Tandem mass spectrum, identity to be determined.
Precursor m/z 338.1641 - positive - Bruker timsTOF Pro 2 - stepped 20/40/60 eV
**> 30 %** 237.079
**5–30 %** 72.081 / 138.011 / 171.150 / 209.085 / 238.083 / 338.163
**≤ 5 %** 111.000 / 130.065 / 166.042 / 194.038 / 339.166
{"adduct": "[M+H]+", "precursor_ion": "C17H25ClN3O2+", "fragments": "237.079 C12H14ClN2O+; 209.085 C11H14ClN2+; 138.011 C7H5ClN+", "formula": "C17H24ClN3O2", "smiles": "CCN(CC)C(=O)CN(C)C1CCN(c2ccccc2Cl)C1=O"}
